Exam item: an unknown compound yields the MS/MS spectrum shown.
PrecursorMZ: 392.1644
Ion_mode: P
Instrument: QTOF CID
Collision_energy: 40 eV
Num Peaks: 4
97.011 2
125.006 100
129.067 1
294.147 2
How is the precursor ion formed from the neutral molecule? [M+H]+. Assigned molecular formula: C19H25N3O4S. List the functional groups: amide, carbamate, piperidine, pyrrolidine, thiophene. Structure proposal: CCC(=O)N1CC2OC(=O)N(C3CCN(C(=O)c4ccc(C)s4)CC3)C2C1.
